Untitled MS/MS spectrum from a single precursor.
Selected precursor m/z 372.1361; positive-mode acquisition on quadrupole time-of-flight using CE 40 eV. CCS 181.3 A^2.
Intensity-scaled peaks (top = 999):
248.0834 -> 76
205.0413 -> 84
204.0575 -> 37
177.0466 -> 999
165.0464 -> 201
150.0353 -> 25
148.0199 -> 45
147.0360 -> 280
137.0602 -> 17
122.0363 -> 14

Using [M+H]+, the arithmetic 372.1361 - 1.0073 gives 371.1288 Da for M.
Considering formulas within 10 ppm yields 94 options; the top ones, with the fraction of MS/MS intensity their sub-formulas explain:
C20H22NO4P +0.5 ppm, 100%
C16H19F2N3O5 -1.2 ppm, 100%
C19H18FN3O4 +1.9 ppm, 100%
Both C19H18FN3O4 and C20H22NO4P annotate the same product ions, yet the formula is C19H18FN3O4 (+1.9 ppm, RDBE 12).
Annotated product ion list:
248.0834 C12H11FN3O2+, loss of C7H8O2
205.0413 C10H6FN2O2+, loss of C9H13NO2
204.0575 C10H7FN3O+, loss of C9H12O3
177.0466 C9H6FN2O+, loss of C10H13NO3
165.0464 C8H6FN2O+, loss of C11H13NO3
148.0199 C8H3FNO+, loss of C11H16N2O3
147.0360 C8H4FN2+, loss of C11H15NO4
Solution: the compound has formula C19H18FN3O4 and SMILES COc1ccccc1OCCNC(=O)Cn1cnc2cc(F)ccc2c1=O.
